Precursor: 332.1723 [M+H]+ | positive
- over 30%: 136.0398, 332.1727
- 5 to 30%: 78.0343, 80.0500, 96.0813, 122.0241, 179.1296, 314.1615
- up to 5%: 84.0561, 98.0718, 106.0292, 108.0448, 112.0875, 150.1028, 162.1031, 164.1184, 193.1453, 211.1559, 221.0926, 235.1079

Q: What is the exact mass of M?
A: 331.1644
Q: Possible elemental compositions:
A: C16H21N5O3 (+1.8 ppm), C12H27ClFN3O4 (-7.2 ppm), C11H19F2N9O (-9.2 ppm); 36 CHNOPSFCl formulas within 10 ppm
Q: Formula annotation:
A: C16H21N5O3
Q: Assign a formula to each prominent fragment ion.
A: 314.1615 C16H20N5O2+; 179.1296 C9H15N4+; 136.0398 C7H6NO2+; 122.0241 C6H4NO2+; 112.0875 C5H10N3+; 96.0813 C6H10N+; 80.0500 C5H6N+; 78.0343 C5H4N+
Q: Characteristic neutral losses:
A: H2O (water) to 314.1615
Q: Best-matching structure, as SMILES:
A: COc1ncccc1C(=O)N1CCCC(O)(Cc2nncn2C)C1
Q: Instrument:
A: Bruker timsTOF Pro 2
Q: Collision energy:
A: 20/40/60 eV combined
Q: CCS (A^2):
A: 174.3
